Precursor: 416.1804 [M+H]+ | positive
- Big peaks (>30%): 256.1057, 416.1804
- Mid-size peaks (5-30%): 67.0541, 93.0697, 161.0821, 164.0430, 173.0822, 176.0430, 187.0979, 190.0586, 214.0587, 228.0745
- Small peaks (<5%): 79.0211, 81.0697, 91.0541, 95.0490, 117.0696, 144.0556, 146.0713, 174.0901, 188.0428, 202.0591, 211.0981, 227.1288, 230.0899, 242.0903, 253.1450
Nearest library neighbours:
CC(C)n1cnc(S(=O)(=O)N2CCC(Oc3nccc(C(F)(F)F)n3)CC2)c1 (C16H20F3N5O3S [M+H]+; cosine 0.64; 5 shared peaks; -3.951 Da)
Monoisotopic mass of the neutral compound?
415.1732
Formula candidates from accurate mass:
C20H20F3N7 (-0.3 ppm), C20H31FNO3PS (-3.6 ppm), C21H31ClFNO2S (-4.1 ppm); 60 CHNOPSFCl formulas within 5 ppm
Proposed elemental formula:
C20H20F3N7
Top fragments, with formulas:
256.1057 C12H13F3N3+; 164.0430 C5H5F3N3+; 93.0697 C7H9+
What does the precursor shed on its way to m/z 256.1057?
C8H8N4
Substructure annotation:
pyridine; pyrrolidine; pyrimidine; trifluoromethyl
What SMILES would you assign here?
Cc1nc(N2CC3CC(C)N(c4nccc(C(F)(F)F)n4)C3C2)c2ccncc2n1
MS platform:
Orbitrap ID-X
Collision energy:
NCE 45%
